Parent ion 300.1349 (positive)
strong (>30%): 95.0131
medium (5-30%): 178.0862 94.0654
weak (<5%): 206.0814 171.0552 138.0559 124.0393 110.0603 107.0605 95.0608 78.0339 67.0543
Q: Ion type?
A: [M+H]+
Q: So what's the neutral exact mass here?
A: 299.1270
Q: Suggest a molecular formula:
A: C16H17N3O3
Q: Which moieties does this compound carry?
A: amide, pyridine, piperidine, furan
Q: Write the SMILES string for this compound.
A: O=C(Nc1ccccn1)C1CCCN(C(=O)c2ccco2)C1
Q: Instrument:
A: Bruker timsTOF Pro 2
Q: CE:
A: 40 eV
Q: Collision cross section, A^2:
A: 165.7
